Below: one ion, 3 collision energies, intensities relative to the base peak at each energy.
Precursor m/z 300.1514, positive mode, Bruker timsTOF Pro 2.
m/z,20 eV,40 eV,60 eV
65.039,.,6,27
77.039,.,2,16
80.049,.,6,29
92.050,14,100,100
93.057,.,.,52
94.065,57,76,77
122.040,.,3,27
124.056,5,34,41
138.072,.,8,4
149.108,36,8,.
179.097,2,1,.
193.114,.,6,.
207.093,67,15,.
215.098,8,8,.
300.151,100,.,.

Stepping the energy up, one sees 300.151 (C17H19FN3O+) lose its lead to 92.050 (C6H6N+).
ADDUCT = [M+H]+
FRAGMENTS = 207.093 C11H12FN2O+; 149.108 C9H13N2+; 124.056 C7H7FN+; 122.040 C7H5FN+; 94.065 C6H8N+; 93.057 C6H7N+; 92.050 C6H6N+; 80.049 C5H6N+
FORMULA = C17H18FN3O
SMILES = CN(Cc1cccnc1)C1CCN(c2ccccc2F)C1=O
NAME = 1-(2-fluorophenyl)-3-{methyl[(pyridin-3-yl)methyl]amino}pyrrolidin-2-one
